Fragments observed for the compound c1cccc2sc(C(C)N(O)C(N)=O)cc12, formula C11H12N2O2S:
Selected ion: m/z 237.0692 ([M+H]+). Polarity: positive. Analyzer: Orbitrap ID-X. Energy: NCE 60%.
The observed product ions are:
44.9792, 3%
91.0540, 3%
115.0541, 9%
117.0697, 29%
128.0620, 100%
145.0649, 3%
161.0421, 45% "C10H9S+"
